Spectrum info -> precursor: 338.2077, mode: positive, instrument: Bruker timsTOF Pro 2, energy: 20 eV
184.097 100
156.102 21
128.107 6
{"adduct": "[M+H]+", "formula": "C17H27N3O4", "groups": "amide; lactam; methoxy; piperidine", "smiles": "COC1CCCCN(CC(=O)N2CCC3(CC2)CNC(=O)C3)C1=O"}
